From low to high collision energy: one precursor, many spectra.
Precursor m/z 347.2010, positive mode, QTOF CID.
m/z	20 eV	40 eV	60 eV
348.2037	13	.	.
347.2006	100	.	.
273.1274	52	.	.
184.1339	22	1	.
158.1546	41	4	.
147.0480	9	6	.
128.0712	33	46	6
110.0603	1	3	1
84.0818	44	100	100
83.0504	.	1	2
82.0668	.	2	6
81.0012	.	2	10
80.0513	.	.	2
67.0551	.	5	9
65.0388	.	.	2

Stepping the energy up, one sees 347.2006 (C16H31N2O4S+) lose its lead to 84.0818 (C5H10N+).
Adduct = [M+H]+
Formula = C16H30N2O4S
Name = N-{[1-(methanesulfonylmethyl)cyclopropyl]methyl}-4-(2-methylpropoxy)piperidine-1-carboxamide
Smiles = CC(C)COC1CCN(C(=O)NCC2(CS(C)(=O)=O)CC2)CC1
